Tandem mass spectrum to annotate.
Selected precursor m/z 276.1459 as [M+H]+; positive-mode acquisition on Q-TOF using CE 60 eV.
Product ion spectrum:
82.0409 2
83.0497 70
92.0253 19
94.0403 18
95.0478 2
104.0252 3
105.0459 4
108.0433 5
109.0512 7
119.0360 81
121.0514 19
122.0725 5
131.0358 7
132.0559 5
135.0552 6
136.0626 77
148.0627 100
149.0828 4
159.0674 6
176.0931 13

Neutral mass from [M+H]+: 276.1459 - 1.0073 = 275.1386 Da.
There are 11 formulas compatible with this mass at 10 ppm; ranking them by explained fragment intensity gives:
C13H17N5O2 +1.4 ppm, 100%
C11H22N3O3P -4.6 ppm, 97%
C12H22ClN3O2 -5.2 ppm, 92%
best_formula=C13H17N5O2 ppm_error=+1.4 rdbe=8
Can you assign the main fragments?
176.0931 C8H10N5+, loss of C5H8O2
159.0674 C8H7N4+, loss of C5H11NO2
148.0627 C6H6N5+, loss of C7H12O2
136.0626 C5H6N5+, loss of C8H12O2; protonated adenine
132.0559 C7H6N3+, loss of C6H12N2O2
131.0358 C6H3N4+, loss of C7H15NO2
121.0514 C5H5N4+, loss of C8H13NO2
119.0360 C5H3N4+, loss of C8H15NO2
83.0497 C5H7O+, loss of C8H11N5O
Q: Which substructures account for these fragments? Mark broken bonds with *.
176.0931 *CCCn1cnc2c(N)ncnc21
159.0674 *CCCn1cnc2c(*)ncnc21
148.0627 *Cn1cnc2c(N)ncnc21
136.0626 *n1cnc2c(N)ncnc21
Hence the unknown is C(CCOC(=O)C1CC1C)n1cnc2c(N)ncnc21, corresponding to C13H17N5O2.
This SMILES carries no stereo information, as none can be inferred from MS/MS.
